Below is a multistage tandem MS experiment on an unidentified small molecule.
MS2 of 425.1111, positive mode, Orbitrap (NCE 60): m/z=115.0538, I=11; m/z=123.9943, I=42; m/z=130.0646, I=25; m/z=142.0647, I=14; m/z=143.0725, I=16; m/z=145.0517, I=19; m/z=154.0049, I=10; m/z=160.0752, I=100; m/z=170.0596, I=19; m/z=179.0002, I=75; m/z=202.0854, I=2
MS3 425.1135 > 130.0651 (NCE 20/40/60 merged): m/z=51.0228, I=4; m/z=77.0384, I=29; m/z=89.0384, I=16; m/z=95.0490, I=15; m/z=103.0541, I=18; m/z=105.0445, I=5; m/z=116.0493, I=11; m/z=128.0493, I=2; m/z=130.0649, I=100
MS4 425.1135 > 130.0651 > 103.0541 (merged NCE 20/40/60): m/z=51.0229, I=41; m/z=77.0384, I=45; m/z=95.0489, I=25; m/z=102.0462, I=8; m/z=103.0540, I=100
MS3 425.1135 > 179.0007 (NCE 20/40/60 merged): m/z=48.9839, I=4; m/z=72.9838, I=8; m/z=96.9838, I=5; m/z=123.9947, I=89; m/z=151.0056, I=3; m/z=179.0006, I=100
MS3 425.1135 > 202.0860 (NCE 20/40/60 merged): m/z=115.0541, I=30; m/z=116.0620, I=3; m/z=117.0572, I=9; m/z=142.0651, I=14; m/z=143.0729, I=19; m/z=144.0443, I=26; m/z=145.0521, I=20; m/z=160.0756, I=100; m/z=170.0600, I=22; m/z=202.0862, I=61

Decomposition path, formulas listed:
C20H18ClN6O3+ -(C11H10ClN5O3)-> C9H8N+ -(CHN)-> C8H7+
C20H18ClN6O3+ -(C8H6ClN5O)-> C12H12NO2+
Adduct	[M+H]+
Formula	C20H17ClN6O3
Smiles	COC(=O)C(Cc1c[nH]c2ccccc12)NC(=O)c1ccc(Cl)cc1-n1cnnn1
